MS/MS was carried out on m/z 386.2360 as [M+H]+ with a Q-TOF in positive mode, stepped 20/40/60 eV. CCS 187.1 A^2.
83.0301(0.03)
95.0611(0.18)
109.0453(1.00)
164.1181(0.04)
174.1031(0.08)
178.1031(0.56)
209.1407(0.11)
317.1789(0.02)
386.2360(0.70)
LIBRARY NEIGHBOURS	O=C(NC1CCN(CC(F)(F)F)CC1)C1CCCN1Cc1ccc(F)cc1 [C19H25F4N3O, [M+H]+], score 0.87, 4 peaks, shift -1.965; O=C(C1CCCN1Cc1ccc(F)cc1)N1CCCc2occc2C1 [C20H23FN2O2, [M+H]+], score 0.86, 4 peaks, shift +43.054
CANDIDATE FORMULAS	C21H28FN5O (+2.4 ppm), C15H30F3N5O3 (-3.5 ppm), C19H38Cl2FNO (-7.1 ppm), C20H36ClN3S (-8.1 ppm); 43 CHNOPSFCl formulas within 10 ppm
FORMULA	C21H28FN5O
FRAGMENTS	209.1407 C10H17N4O+, 178.1031 C11H13FN+, 164.1181 C9H14N3+, 109.0453 C7H6F+
SMILES	CC(C)c1nnc2n1CC(NC(=O)C1CCCN1Cc1ccc(F)cc1)CC2
